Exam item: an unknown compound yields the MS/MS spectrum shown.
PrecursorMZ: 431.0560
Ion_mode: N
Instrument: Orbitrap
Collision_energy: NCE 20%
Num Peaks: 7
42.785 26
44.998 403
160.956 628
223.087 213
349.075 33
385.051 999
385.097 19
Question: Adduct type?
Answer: [M+HCOO]-
Question: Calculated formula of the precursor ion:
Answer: C21H17Cl2N2O4-
Question: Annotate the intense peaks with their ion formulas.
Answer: 385.051 C20H15Cl2N2O2-; 349.075 C20H14ClN2O2-; 223.087 C14H11N2O-; 160.956 C6H3Cl2O-
Question: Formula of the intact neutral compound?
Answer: C20H16Cl2N2O2
Question: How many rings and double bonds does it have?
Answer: 13
Question: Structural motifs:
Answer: amide, benzene ring, pyridine, aryl chloride
Question: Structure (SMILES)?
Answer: O=C(NCc1ccccn1)c1ccc(COc2cc(Cl)ccc2Cl)cc1
